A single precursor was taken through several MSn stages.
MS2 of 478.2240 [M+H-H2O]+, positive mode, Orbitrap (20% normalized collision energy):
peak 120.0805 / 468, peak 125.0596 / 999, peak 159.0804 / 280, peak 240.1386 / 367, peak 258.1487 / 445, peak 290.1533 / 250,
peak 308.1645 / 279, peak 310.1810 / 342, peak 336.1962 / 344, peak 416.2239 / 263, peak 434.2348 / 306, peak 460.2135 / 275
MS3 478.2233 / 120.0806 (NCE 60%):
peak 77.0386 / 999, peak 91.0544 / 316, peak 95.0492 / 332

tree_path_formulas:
C28H32NO6+, minus C20H22O6 gives C8H10N+
Provide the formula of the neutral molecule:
C28H33NO7
Which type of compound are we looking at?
Alkaloids and derivatives / Cytochalasans
Biosynthesis-based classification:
Alkaloids; Pseudoalkaloids; Cytochalasan alkaloids
Structure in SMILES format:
CC1CC=CC2C3OC3(C)C(C)C3C(Cc4ccccc4)NC(=O)C23OC(=O)OC=CC(C)(O)C1=O
